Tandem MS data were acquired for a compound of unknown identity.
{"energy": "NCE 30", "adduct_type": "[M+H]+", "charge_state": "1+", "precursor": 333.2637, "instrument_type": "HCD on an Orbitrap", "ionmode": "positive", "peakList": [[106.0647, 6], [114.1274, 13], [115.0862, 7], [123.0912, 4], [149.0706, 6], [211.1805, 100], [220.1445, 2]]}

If [M+H]+ is correct, the neutral compound is 333.2637 - 1.0073 = 332.2564 Da.
At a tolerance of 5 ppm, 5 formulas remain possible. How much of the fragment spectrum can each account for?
C18H36O5 +0.4 ppm, 0%
C12H29FN10 +1.1 ppm, 12%
C19H32N4O -3.6 ppm, 26%
C19H32N4O explains m/z 115.0862 as C5H11N2O+, a fragment for which C12H29FN10 has no subformula.
Best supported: C19H32N4O, mass error -3.6 ppm, RDBE 6.
Main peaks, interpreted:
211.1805 C12H23N2O+, loss of C7H10N2
149.0706 C8H9N2O+, loss of C11H24N2
115.0862 C5H11N2O+, loss of C14H22N2
114.1274 C7H16N+, loss of C12H17N3O
106.0647 C7H8N+, loss of C12H25N3O
Parts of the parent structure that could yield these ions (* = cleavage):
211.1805 *C(=O)NCC(C)(C)N1CC(C)CC(C)C1
149.0706 *C(=O)NCCc1ccccn1
115.0862 *NC(=O)NCC(*)(C)C
114.1274 *N1CC(C)CC(C)C1
The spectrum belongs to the C19H32N4O compound CC1CC(C)CN(C(C)(C)CNC(=O)NCCc2ccccn2)C1.
